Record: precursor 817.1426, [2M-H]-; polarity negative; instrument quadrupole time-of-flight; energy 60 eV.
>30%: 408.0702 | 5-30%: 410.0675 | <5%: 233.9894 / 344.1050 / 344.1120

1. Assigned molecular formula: C17H19N3O5S2
